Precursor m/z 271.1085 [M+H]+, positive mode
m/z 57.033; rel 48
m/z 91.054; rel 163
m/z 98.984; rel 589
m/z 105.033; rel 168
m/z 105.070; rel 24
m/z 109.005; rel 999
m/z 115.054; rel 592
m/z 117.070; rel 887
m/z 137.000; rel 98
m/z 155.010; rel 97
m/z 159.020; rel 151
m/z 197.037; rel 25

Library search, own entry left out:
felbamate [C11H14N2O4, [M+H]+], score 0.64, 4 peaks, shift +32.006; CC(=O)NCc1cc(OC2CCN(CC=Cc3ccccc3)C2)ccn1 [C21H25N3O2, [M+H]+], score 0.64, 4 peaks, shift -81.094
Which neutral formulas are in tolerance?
C8H20ClN4O2P (-0.1 ppm), C12H21ClF2S (-3.1 ppm), C13H19O4P (-3.2 ppm), C14H19ClO3 (-3.9 ppm); 11 CHNOPSFCl formulas within 5 ppm
What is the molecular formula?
C13H19O4P
Assign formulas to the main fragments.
117.070 C9H9+; 115.054 C9H7+; 109.005 C2H6O3P+; 105.033 C7H5O+; 91.054 C7H7+
Substructure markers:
105.033 = benzoyl
DBE:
5
Functional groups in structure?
ketone; benzene ring
Compound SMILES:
CCOP(=O)(OCC)C(C)C(=O)c1ccccc1
Which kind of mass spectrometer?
Orbitrap ID-X
Collision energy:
60% (normalized)
